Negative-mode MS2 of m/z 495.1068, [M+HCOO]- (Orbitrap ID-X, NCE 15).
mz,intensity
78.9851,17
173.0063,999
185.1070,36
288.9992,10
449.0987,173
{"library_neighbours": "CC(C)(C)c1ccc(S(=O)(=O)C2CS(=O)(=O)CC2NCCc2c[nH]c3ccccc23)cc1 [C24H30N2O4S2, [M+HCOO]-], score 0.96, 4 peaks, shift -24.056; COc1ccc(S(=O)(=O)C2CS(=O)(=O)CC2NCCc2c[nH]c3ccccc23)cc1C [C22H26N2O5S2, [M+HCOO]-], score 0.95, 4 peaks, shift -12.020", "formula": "C21H23FN2O4S2", "rdbe": "11", "smiles": "S(=O)(=O)(c1ccc(F)c(C)c1)C1CS(=O)(=O)CC1NCCc1c[nH]c2ccccc12"}
